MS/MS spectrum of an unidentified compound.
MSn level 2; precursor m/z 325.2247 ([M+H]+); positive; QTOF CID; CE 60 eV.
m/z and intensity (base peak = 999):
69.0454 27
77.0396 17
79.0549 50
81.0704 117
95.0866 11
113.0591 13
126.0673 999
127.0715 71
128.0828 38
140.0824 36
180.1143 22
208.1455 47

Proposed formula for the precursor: C16H29N4O3+. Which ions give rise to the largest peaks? 208.1455 C11H18N3O+; 128.0828 C5H10N3O+; 126.0673 C5H8N3O+; 81.0704 C6H9+; 79.0549 C6H7+. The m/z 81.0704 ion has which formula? C6H9+. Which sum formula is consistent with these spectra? C16H28N4O3. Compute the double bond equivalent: 5. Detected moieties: amide, alcohol. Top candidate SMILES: Cn1nc(CC2CCCCC2NC(=O)CC(C)(C)O)n(C)c1=O.
